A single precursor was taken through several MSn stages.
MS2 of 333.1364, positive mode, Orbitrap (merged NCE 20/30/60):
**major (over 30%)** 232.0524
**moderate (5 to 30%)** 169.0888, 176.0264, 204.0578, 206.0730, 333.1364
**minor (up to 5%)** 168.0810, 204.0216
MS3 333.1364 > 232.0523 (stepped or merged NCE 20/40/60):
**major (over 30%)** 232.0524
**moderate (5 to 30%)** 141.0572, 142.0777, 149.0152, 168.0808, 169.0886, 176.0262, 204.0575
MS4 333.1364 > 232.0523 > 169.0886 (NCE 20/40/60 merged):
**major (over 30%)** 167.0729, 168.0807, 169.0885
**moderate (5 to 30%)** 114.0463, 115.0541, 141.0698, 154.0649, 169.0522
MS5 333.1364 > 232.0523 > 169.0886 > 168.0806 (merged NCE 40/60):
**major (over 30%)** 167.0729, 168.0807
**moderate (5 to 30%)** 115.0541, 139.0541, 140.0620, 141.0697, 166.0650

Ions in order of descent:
C18H22ClN2O2+ -(C5H11NO)-> C13H11ClNO+ -(CClO)-> C12H11N+ -(H)-> C12H10N+
So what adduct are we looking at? [M+H]+. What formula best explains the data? C18H21ClN2O2. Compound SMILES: CCn1cc(-c2ccc(Cl)cc2)cc1C(=O)NCC1CCCO1. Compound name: 4-(4-CHLOROPHENYL)-1-ETHYL-N-[(OXOLAN-2-YL)METHYL]-1H-PYRROLE-2-CARBOXAMIDE.
